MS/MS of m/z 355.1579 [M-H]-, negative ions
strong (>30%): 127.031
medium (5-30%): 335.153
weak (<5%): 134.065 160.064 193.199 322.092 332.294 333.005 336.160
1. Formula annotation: C19H21FN4O2
2. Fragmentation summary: 335.153 C19H19N4O2-
3. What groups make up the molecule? amide; nitrile; benzene ring; pyrazole; aryl fluoride
4. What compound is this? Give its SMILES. c12c(nn(CC)c1C(=O)NCc1ccc(C#N)cc1F)C(C)OC(C)C2
5. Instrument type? Bruker timsTOF Pro 2
6. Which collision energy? 20 eV
7. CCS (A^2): 199.2
